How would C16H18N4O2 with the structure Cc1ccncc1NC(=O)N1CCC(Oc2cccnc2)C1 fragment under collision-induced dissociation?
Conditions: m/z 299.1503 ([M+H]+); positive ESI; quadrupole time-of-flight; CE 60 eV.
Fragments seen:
135.056:100 | 107.061:64 | 96.044:15 | 80.050:14 | 79.042:6 | 78.034:5 | 92.050:4 | 134.048:2
